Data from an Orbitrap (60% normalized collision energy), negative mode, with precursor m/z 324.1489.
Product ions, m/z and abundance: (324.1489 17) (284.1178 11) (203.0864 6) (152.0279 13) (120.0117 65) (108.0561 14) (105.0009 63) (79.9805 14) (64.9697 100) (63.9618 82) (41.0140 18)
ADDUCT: [M-H]-
PRECURSOR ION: C14H22N5O2S-
FORMULA: C14H23N5O2S
RDBE: 6
GROUPS: tertiary amine; sulfonamide; piperidine
SMILES: O=S(=O)(NC1CCCN(Cc2nnc3n2CCC3)C1)C1CC1
NAME: N-[1-({5H,6H,7H-pyrrolo[2,1-c][1,2,4]triazol-3-yl}methyl)piperidin-3-yl]cyclopropanesulfonamide
